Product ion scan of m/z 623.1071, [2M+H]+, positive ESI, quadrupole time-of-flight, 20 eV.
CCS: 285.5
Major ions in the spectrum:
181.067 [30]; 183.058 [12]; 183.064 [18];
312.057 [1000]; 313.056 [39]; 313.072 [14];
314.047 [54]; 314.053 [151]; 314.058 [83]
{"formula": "C13H14ClN3O2S", "fragments": "312.057 C13H15ClN3O2S+", "groups": "aniline nitrogen; sulfonamide; benzene ring; imidazole; aryl chloride", "name": "7-chloro-1-(1H-imidazole-4-sulfonyl)-2,3,4,5-tetrahydro-1H-1-benzazepine", "smiles": "O=S(=O)(c1c[nH]cn1)N1CCCCc2cc(Cl)ccc21"}
